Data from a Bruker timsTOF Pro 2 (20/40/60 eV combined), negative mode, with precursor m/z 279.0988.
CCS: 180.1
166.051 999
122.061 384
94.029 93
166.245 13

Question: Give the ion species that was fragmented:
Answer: [M-H]-
Question: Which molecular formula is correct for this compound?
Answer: C13H16N2O5
Question: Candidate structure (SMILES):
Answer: CCOc1ccc(C(=O)N2CCOCC2C(=O)O)cn1
